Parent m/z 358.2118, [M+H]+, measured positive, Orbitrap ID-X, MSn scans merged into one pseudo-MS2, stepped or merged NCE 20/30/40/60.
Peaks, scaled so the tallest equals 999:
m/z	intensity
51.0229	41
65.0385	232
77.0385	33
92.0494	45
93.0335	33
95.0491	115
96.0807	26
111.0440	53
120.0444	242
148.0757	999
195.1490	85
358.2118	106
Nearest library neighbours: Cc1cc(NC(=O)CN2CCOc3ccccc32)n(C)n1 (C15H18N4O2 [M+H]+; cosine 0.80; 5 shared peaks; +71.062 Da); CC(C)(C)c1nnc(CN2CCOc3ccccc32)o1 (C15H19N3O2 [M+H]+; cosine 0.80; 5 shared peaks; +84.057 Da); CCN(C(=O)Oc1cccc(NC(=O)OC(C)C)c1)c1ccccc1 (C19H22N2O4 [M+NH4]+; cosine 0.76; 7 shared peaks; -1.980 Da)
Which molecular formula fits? C20H27N3O3
Key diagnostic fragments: 77.0385 = phenyl
Propose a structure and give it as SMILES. O=C(CN1CCOc2ccccc21)N1CCC(C(=O)N2CCCC2)CC1
